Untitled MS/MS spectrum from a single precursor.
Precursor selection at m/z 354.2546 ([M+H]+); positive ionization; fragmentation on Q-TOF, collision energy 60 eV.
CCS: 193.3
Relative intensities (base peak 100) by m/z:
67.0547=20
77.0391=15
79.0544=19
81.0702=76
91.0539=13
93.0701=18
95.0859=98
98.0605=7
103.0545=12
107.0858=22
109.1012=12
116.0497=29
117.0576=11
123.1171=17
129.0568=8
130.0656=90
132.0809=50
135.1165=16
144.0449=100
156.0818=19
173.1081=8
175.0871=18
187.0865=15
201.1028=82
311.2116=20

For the [M+H]+ case the neutral comes to 354.2546 - 1.0073 = 353.2473 Da.
Candidates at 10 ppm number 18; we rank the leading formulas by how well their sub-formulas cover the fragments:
C22H31N3O +1.7 ppm, 100%
C15H28FN9 +6.1 ppm, 97%
C20H36NO2P -3.0 ppm, 67%
C17H31F4N3 +5.4 ppm, 58%
The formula C22H31N3O best accounts for the observed fragments, at +1.7 ppm and RDBE 9.
Assign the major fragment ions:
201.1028 C12H13N2O+, loss of C10H19N
144.0449 C9H6NO+, loss of C13H26N2
132.0809 C9H10N+, loss of C13H22N2O
130.0656 C9H8N+, loss of C13H24N2O
116.0497 C8H6N+, loss of C14H26N2O
95.0859 C7H11+, loss of C15H21N3O
81.0702 C6H9+, loss of C16H23N3O
Substructure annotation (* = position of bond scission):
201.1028 *C(=O)c1ccc2c(ccn2CCCN)c1
144.0449 *C(=O)c1ccc2c(ccn2*)c1
132.0809 *Cn1ccc2cc(*)ccc21
130.0656 *Cn1ccc2cc(*)ccc21
Compound: 3-(5-{1,3,3-trimethyl-6-azabicyclo[3.2.1]octane-6-carbonyl}-1H-indol-1-yl)propan-1-amine. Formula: C22H31N3O. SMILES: C(CN)Cn1ccc2cc(C(=O)N3CC4(C)CC3CC(C)(C)C4)ccc21.
